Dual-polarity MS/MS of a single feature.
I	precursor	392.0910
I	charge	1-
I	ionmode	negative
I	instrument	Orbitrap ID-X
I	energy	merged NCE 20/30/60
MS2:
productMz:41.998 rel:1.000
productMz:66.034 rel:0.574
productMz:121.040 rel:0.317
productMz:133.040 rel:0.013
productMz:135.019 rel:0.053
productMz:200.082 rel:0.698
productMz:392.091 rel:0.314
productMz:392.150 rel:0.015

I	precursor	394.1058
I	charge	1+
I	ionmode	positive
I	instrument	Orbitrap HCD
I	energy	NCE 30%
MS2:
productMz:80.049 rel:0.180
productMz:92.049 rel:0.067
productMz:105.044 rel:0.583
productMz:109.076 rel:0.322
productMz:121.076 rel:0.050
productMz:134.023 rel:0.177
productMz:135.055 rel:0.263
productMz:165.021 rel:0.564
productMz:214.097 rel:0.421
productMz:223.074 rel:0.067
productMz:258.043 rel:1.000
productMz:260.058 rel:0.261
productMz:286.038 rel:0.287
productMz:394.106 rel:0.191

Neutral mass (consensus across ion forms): 393.0983 from 392.0910 as [M-H]-; 393.0985 from 394.1058 as [M+H]+
FORMULA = C20H16ClN5O2
FRAGMENTS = from the [M-H]- precursor, 66.034 C4H4N-; 41.998 CNO-
SMILES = O=C(NCc1cccnc1)c1cccn1Cc1noc(-c2ccc(Cl)cc2)n1
NAME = 1-{[5-(4-CHLOROPHENYL)-1,2,4-OXADIAZOL-3-YL]METHYL}-N-[(PYRIDIN-3-YL)METHYL]-1H-PYRROLE-2-CARBOXAMIDE
